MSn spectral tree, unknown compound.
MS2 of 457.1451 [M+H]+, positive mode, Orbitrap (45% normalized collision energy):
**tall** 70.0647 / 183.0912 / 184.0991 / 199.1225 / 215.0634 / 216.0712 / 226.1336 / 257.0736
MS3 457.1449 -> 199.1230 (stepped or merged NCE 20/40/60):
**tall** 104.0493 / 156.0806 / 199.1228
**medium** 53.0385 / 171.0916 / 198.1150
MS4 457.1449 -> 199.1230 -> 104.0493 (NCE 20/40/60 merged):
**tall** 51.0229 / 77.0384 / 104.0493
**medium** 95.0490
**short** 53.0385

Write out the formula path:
C23H26ClN4O2S+ -(C10H11ClN2O2S)-> C13H15N2+ -(C6H9N)-> C7H6N+
Q: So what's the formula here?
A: C23H25ClN4O2S
Q: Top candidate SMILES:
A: COc1ccc(NC(=O)CSC2=NC3(CCN(C)CC3)N=C2c2ccccc2)cc1Cl
